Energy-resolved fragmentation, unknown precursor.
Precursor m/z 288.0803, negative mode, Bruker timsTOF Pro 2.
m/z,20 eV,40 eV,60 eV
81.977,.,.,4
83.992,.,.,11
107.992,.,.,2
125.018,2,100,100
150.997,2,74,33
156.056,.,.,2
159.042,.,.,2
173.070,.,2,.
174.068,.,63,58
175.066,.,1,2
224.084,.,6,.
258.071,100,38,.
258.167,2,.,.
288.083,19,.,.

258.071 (C13H12N3OS-) dominates at low energy and 125.018 (C5H5N2S-) at high energy.
So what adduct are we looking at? [M-H]-. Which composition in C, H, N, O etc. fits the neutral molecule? C14H15N3O2S. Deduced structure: CCc1cnccc1C(=O)Nc1nc2c(s1)COCC2.
